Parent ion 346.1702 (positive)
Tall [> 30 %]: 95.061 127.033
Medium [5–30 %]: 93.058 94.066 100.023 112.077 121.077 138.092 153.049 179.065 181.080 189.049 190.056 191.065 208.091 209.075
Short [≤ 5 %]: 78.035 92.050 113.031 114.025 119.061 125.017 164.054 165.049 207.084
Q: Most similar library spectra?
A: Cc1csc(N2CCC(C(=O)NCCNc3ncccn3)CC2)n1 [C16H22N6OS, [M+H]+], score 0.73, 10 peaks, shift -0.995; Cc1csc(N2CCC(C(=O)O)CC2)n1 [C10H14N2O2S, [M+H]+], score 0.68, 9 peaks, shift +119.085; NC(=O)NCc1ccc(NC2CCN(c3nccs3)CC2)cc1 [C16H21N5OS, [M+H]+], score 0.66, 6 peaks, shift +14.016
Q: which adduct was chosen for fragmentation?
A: [M+H]+
Q: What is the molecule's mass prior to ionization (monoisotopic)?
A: 345.1623
Q: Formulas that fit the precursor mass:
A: C17H23N5OS (+1.7 ppm), C12H18F3N9 (-2.3 ppm), C16H28ClN3OS (-3.6 ppm), C11H25F2N5O3S (-4.9 ppm), C12H29FN3O3PS (-6.4 ppm); 45 CHNOPSFCl formulas within 10 ppm
Q: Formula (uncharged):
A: C17H23N5OS
Q: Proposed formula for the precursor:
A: C17H24N5OS+
Q: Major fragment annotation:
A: 153.049 C7H9N2S+; 127.033 C5H7N2S+; 95.061 C5H7N2+
Q: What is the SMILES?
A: Cc1csc(N2CCC(C(=O)NCCNc3ccncc3)CC2)n1
Q: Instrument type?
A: Bruker timsTOF Pro 2
Q: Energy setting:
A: 60 eV
Q: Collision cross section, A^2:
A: 177.6
